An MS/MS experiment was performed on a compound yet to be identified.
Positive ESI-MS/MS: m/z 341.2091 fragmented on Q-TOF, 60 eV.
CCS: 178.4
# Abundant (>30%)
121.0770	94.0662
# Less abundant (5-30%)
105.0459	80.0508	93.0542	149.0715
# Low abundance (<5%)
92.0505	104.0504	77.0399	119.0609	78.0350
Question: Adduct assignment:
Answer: [M+H]+
Question: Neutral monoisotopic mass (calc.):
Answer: 340.2012
Question: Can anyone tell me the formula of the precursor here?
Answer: C18H25N6O+
Question: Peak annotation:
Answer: 121.0770 C7H9N2+, 105.0459 C6H5N2+, 94.0662 C6H8N+
Question: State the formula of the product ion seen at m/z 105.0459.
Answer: C6H5N2+
Question: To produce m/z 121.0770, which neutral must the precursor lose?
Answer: C11H16N4O
Question: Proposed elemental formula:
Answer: C18H24N6O
Question: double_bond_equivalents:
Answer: 10
Question: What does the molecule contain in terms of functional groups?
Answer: amide; pyrazole
Question: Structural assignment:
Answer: Cc1ccc(N2CCCN(C(=O)c3cnn(C)c3C3CC3)CC2)nn1
